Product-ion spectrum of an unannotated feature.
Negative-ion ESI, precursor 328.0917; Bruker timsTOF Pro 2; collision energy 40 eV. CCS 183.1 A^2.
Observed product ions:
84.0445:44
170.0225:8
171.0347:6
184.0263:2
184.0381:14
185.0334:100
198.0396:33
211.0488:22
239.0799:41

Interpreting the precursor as [M+HCOO]- gives M = 328.0917 - 44.9982, i.e. 283.0935 Da.
Of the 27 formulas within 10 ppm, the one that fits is C13H12F3N3O (+0.9 ppm, RDBE 8).
Observed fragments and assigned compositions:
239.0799 C12H10F3N2-, loss of C2H3NO3
211.0488 C10H6F3N2-, loss of C4H7NO3
185.0334 C8H4F3N2-, loss of C6H9NO3
184.0381 C9H5F3N-, loss of C5H8N2O3
171.0347 C10H4FN2-, loss of C4H9F2NO3
170.0225 C8H3F3N-, loss of C6H10N2O3
84.0445 C4H6NO-, loss of C10H7F3N2O2
Annotated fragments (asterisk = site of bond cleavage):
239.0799 *C1CCN(c2ccc(C#N)c(C(F)(F)F)c2)C1
185.0334 *N(*)c1ccc(C#N)c(C(F)(F)F)c1
170.0225 *c1ccc(C#N)c(C(F)(F)F)c1
Record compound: 1-[4-cyano-3-(trifluoromethyl)phenyl]pyrrolidine-3-carboxamide [C13H12F3N3O] N#Cc1ccc(N2CCC(C(N)=O)C2)cc1C(F)(F)F
Stereo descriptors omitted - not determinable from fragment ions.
